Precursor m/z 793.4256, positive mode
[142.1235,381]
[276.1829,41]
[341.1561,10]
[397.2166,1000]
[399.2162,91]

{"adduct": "[2M+H]+", "neutral_mass": "396.2083", "formula": "C20H32N2O4S", "fragments": "142.1235 C8H16NO+", "smiles": "CCCCN1CCOCC1C(=O)Nc1cccc(CS(=O)(=O)C(C)(C)C)c1", "instrument": "Bruker timsTOF Pro 2", "collision_energy": "20/40/60 eV combined", "ccs": "273.3"}
